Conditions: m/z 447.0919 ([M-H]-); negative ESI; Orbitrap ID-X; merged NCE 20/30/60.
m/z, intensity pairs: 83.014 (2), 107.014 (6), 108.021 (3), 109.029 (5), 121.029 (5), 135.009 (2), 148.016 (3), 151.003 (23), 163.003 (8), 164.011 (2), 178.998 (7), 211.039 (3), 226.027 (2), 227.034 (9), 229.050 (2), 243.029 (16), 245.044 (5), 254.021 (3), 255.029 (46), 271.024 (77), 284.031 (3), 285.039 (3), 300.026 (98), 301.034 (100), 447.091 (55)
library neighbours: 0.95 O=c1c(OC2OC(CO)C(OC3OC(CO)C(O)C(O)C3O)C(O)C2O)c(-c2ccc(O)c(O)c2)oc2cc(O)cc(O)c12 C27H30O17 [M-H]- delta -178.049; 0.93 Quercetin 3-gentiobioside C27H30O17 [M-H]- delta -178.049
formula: C21H20O11
diagnostic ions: 151.003 = flavonoid A-ring RDA ion (1,3A-)
class: Flavonoid glycosides
np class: Shikimates and Phenylpropanoids / Flavonoids / Flavonols
smiles: CC1OC(Oc2c(-c3ccc(O)c(O)c3)oc3cc(O)cc(O)c3c2=O)C(O)C(O)C1O
name: quercitrin
